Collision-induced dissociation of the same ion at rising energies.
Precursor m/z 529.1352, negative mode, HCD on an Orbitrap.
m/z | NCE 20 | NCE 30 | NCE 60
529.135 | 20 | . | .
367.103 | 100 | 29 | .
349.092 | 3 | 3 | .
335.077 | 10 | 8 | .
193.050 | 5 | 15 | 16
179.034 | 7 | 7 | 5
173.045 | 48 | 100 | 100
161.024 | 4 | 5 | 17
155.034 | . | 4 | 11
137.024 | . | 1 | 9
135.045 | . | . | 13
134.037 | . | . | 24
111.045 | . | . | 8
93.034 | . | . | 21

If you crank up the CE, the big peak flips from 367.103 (C17H19O9-) to 173.045 (C7H9O5-).
1. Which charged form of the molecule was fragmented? [M-H]-
2. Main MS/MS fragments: 367.103 C17H19O9-, 335.077 C16H15O8-, 193.050 C10H9O4-, 173.045 C7H9O5-, 161.024 C9H5O3-, 155.034 C7H7O4-, 135.045 C8H7O2-, 134.037 C8H6O2-
3. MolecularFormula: C26H26O12
4. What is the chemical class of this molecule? Organic oxygen compounds / Organooxygen compounds
5. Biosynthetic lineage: Shikimates and Phenylpropanoids > Phenylpropanoids (C6-C3)
6. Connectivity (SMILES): c1c(C=CC(=O)OC2CC(O)(C(=O)O)CC(O)C2OC(=O)C=Cc2ccc(O)c(O)c2)ccc(O)c1OC
7. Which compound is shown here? 4-Caffeoyl-5-feruloylquinic acid
